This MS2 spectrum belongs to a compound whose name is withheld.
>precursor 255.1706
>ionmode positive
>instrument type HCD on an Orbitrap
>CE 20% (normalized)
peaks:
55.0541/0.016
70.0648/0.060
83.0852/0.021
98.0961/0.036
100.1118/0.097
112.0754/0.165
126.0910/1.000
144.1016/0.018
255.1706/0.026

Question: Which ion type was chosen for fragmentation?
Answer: [M+H]+
Question: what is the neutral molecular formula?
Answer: C13H22N2O3
Question: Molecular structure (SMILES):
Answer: CC1CCCCN1C(=O)N(CCC(=O)O)C1CC1
